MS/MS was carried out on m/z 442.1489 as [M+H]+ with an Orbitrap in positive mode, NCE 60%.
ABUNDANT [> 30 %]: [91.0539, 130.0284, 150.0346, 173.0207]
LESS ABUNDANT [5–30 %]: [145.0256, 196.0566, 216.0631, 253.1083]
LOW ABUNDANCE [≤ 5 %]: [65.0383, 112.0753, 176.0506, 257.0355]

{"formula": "C22H18F3N5O2", "groups": "amide, benzene ring, pyrazole, pyrimidine, trifluoromethyl", "smiles": "O=C(NCCn1ncc2c(=O)n(Cc3ccccc3)cnc21)c1ccccc1C(F)(F)F"}
